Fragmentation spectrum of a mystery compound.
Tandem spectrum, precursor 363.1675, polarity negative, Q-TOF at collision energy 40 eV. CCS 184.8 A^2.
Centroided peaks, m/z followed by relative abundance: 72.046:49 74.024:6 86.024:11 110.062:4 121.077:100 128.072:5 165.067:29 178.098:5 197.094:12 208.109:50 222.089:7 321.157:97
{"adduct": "[M-H]-", "diagnostic_ions": "74.024 = glycinate", "formula": "C17H24N4O5", "rdbe": "8", "groups": "carboxylic acid; amide; morpholine; pyrazole", "smiles": "n1c(C(=O)N2CCOC(CN(CC(=O)O)C(C)=O)C2)cc(C2CC2)n1C"}
